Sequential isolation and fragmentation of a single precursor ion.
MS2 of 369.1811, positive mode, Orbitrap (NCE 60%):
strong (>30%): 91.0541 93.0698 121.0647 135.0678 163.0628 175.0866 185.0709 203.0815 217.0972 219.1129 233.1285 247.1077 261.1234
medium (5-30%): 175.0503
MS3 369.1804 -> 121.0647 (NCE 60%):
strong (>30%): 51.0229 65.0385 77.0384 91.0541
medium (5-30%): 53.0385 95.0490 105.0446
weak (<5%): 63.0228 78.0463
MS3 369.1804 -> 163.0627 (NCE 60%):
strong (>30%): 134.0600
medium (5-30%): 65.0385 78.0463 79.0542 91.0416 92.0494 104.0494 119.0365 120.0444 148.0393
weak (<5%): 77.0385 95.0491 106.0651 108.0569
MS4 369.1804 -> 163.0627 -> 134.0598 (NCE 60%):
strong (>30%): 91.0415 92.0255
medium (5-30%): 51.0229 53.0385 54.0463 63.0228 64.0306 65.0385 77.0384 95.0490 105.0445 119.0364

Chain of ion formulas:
C21H25N2O4+ -(C13H16N2O3)-> C8H9O+
C21H25N2O4+ -(C12H16NO2)-> C9H9NO2+ -(CHO)-> C8H8NO+
- Which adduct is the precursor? [M+H]+
- Candidate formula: C21H24N2O4
- Any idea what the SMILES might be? COc1cc(NC(=O)COc2cccc(C)c2)ccc1N1CCCCC1=O
